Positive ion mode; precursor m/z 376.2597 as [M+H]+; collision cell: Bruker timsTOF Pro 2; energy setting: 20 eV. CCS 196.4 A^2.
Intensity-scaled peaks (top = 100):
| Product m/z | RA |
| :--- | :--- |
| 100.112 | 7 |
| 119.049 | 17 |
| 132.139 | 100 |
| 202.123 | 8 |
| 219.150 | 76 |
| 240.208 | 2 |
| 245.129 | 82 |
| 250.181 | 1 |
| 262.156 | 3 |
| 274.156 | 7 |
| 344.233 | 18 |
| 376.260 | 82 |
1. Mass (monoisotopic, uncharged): 375.2522
2. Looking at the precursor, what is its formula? C21H34N3O3+
3. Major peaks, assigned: 344.233 C20H30N3O2+; 274.156 C15H20N3O2+; 245.129 C14H17N2O2+; 219.150 C13H19N2O+; 202.123 C13H16NO+; 132.139 C7H18NO+; 119.049 C8H7O+; 100.112 C6H14N+
4. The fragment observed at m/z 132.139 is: C7H18NO+
5. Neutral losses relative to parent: CH4O (methanol) to 344.233
6. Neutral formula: C21H33N3O3
7. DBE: 7
8. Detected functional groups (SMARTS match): amide; methoxy; urea; benzene ring; piperidine
9. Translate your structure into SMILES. COC(CNC(=O)NC1CCN(C(=O)c2ccc(C)cc2)CC1)C(C)(C)C
10. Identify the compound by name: 3-(2-methoxy-3,3-dimethylbutyl)-1-[1-(4-methylbenzoyl)piperidin-4-yl]urea
